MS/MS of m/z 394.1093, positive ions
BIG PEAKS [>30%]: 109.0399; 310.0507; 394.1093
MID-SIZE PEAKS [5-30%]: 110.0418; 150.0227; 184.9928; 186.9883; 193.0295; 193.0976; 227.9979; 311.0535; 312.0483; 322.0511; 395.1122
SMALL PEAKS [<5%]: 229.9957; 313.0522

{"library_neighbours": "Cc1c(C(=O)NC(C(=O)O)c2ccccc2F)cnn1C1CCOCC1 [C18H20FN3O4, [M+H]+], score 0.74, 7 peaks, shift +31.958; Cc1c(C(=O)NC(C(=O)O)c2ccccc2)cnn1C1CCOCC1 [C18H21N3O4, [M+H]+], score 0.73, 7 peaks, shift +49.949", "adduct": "[M+H]+", "formula": "C19H21Cl2N3O2", "fragments": "310.0507 C14H14Cl2N3O+; 193.0976 C10H13N2O2+; 109.0399 C5H5N2O+", "smiles": "Cc1c(C(=O)N2CCc3c(Cl)cc(Cl)cc3C2)cnn1C1CCOCC1", "instrument": "Bruker timsTOF Pro 2", "collision_energy": "20/40/60 eV combined", "ccs": "198.0"}
